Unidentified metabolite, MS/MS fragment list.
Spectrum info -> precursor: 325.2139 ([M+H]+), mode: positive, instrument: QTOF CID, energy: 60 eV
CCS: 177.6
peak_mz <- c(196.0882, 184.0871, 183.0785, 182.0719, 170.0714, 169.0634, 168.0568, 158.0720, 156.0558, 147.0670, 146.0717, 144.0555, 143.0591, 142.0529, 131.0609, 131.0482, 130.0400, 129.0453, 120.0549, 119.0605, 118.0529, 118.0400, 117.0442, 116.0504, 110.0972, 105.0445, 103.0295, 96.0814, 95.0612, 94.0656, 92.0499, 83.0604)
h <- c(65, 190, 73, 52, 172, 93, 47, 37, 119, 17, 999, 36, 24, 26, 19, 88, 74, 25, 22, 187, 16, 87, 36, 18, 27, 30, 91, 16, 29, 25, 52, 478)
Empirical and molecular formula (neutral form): C18H24N6. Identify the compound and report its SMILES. CN(CC1CCCN(C)C1c1cncn1C)c1ccc(C#N)nc1.
